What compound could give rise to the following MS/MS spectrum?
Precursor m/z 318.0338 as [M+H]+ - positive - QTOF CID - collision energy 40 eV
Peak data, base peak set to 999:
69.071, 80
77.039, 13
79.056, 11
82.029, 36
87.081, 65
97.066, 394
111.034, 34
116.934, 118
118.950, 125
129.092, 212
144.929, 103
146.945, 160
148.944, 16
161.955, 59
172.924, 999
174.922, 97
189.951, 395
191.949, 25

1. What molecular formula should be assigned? C12H16BrNO4
2. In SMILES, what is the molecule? C(C)(C)(CCC(=O)OC)NC(=O)c1coc(Br)c1
